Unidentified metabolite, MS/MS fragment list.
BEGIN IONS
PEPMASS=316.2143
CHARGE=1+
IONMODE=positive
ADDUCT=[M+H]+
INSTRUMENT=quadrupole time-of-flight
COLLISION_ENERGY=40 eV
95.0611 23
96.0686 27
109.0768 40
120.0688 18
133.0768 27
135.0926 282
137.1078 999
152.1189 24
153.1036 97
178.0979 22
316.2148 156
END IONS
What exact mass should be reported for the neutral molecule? 315.2059. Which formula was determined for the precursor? C17H26N5O+. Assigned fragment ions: 153.1036 C8H13N2O+; 137.1078 C8H13N2+; 135.0926 C8H11N2+; 109.0768 C6H9N2+. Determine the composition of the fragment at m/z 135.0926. C8H11N2+. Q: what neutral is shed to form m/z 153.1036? C9H13N3. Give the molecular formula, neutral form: C17H25N5O. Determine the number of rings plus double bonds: 8. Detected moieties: amide, imidazole, pyrazole. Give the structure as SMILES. Cc1cn2c(n1)CCC(NC(=O)C(C)c1c(C)nn(C)c1C)C2.
